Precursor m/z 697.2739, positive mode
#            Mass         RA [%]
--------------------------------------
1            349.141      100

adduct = [2M+H]+
neutral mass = 348.1321
formula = C17H20N2O6
precursor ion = C34H41N4O12+
instrument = Bruker timsTOF Pro 2
collision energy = 20 eV
ccs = 257.2
